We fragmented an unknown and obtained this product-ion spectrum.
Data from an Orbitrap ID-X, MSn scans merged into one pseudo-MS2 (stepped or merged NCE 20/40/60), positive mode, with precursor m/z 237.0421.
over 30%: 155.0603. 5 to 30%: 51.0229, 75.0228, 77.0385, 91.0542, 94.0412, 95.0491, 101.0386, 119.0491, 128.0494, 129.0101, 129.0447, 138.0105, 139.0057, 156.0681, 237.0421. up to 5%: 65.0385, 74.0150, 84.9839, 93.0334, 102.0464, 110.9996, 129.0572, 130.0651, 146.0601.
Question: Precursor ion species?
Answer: [M+H]+
Question: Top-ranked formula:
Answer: C11H9ClN2O2
Question: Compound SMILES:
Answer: C(=O)(O)c1nn(-c2ccccc2Cl)cc1C
